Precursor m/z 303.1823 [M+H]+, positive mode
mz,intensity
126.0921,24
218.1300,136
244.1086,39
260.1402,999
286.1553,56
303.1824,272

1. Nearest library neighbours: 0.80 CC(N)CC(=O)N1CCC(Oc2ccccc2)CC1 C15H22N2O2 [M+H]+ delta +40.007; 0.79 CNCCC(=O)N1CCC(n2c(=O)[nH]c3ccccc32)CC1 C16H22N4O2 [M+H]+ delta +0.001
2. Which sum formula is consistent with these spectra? C16H22N4O2
3. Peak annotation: 286.1553 C16H20N3O2+; 260.1402 C14H18N3O2+; 244.1086 C13H14N3O2+; 218.1300 C12H16N3O+
4. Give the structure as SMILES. CC(N)CC(=O)N1CCC(n2c(=O)[nH]c3ccccc32)CC1
5. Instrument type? Bruker timsTOF Pro 2
6. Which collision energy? 20 eV
7. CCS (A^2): 169.8
